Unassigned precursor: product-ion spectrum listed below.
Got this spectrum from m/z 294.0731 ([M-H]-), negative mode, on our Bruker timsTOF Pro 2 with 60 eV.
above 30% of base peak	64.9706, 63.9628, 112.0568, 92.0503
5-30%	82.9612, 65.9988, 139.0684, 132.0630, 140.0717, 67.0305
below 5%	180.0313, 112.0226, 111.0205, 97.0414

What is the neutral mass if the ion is [M-H]-? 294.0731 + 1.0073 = 295.0804 Da.
Formula: C10H15F2N3O3S, +0.5 ppm, RDBE 4 (one of 46 candidates at 10 ppm).
MS2 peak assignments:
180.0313 C6H8F2NOS-, loss of C4H6N2O2
132.0630 C6H8F2N-, loss of C4H6N2O3S
112.0568 C6H7FN-, loss of C4H7FN2O3S
92.0503 C6H6N-, loss of C4H8F2N2O3S
67.0305 C3H3N2-, loss of C7H11F2NO3S
65.9988 C3NO-, loss of C7H14F2N2O2S
64.9706 HO2S-, loss of C10H13F2N3O
63.9628 O2S-, loss of C10H14F2N3O
The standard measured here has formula C10H15F2N3O3S and structure Cc1onc(N)c1S(=O)(=O)NC1CCC(F)(F)CC1.
